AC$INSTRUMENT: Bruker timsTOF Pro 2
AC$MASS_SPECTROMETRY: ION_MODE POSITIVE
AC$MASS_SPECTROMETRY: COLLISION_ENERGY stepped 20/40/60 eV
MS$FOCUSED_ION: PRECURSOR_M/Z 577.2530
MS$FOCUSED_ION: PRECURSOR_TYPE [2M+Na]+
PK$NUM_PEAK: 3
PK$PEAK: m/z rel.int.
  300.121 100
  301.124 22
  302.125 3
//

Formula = C15H19NO4
